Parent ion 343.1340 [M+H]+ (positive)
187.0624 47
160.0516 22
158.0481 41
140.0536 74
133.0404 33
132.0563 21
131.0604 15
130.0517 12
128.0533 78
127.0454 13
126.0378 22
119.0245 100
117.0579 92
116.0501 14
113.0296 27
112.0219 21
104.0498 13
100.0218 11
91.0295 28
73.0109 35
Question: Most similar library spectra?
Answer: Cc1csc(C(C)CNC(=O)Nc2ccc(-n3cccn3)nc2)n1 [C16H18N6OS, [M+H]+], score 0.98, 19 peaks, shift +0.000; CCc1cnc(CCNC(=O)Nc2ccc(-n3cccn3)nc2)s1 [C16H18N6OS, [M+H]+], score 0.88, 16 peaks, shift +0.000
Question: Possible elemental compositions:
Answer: C18H21F3OS (+0.6 ppm), C16H18N6OS (+1.3 ppm), C20H20ClFN2 (-9.3 ppm); 73 CHNOPSFCl formulas within 10 ppm
Question: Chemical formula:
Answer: C16H18N6OS
Question: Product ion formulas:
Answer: 187.0624 C9H7N4O+; 140.0536 C7H10NS+; 133.0404 C7H5N2O+; 128.0533 C6H10NS+; 126.0378 C6H8NS+; 119.0245 C6H3N2O+; 113.0296 C5H7NS+; 91.0295 C5H3N2+
Question: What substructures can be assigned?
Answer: urea, pyridine, pyrazole, thiazole
Question: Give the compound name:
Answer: 3-[2-(5-methyl-1,3-thiazol-2-yl)propyl]-1-[6-(1H-pyrazol-1-yl)pyridin-3-yl]urea
Question: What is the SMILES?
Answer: Cc1cnc(C(C)CNC(=O)Nc2ccc(-n3cccn3)nc2)s1
Question: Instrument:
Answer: Bruker timsTOF Pro 2
Question: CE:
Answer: 60 eV
Question: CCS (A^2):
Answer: 185.9
